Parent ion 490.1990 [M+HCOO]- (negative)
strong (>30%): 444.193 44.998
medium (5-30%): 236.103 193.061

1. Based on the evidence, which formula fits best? C26H27N3O4
2. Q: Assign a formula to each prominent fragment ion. 444.193 C26H26N3O4-; 236.103 C11H14N3O3-
3. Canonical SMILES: COc1cn2c(cc1=O)C(=O)N(CCNC(=O)CC(c1ccccc1)c1ccccc1)CC2
4. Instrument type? Orbitrap ID-X
5. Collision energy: 20% (normalized)
